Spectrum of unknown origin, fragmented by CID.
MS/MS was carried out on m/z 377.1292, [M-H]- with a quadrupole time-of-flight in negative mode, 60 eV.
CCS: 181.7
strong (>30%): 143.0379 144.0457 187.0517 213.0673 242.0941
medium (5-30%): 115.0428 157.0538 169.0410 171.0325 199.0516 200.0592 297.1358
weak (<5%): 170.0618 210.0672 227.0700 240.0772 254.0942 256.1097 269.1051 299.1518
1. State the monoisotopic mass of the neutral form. 378.1362
2. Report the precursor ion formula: C17H21N4O4S-
3. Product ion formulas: 242.0941 C13H12N3O2-, 187.0517 C10H7N2O2-, 144.0457 C9H6NO-
4. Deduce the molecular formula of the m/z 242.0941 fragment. C13H12N3O2-
5. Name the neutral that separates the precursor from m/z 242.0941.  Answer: C4H9NO2S
6. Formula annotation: C17H22N4O4S
7. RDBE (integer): 9
8. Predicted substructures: amide; tertiary amine; sulfonamide; benzene ring; pyridine; piperazine
9. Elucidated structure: CS(=O)(=O)N1CCN(CCNC(=O)c2c[nH]c3ccccc3c2=O)CC1
